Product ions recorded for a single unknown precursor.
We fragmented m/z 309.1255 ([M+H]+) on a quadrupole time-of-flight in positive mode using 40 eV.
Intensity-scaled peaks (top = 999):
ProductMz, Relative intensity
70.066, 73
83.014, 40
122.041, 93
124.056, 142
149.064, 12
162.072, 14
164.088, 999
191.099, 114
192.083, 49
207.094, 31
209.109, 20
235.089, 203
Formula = C15H17FN2O4
Smiles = O=C1C(NC(=O)C(C)C(=O)O)CCCN1c1ccccc1F
Name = 2-{[1-(2-fluorophenyl)-2-oxopiperidin-3-yl]carbamoyl}-2-methylacetic acid
